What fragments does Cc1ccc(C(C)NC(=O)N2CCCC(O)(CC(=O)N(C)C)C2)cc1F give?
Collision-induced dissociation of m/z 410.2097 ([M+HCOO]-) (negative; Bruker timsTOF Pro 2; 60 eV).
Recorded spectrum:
major, over 30% at m/z 109.0455 [C7H6F-]	163.0450 [C9H6FNO-].
moderate, 5 to 30% at m/z 80.0505 [C5H6N-]	98.0601 [C5H8NO-]	179.0735	178.0701	178.0639	94.0314	179.0693	178.9943.
